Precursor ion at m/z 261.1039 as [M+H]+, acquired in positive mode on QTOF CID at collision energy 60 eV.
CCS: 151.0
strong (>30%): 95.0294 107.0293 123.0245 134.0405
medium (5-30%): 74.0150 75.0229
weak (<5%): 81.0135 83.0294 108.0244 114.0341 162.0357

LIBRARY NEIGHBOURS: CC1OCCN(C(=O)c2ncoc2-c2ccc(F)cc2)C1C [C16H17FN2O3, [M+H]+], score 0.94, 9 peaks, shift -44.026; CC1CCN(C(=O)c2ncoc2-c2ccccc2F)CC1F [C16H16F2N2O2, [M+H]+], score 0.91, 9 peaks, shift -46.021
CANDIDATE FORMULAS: C14H13FN2O2 (+2.0 ppm), C9H14ClFN6 (+5.3 ppm), C10H19ClF2O3 (-9.4 ppm); 23 CHNOPSFCl formulas within 10 ppm
FORMULA: C14H13FN2O2
FRAGMENTS: 134.0405 C8H5FN+; 95.0294 C6H4F+; 75.0229 C6H3+; 74.0150 C6H2+
SMILES: CC1CN(C(=O)c2ncoc2-c2ccccc2F)C1
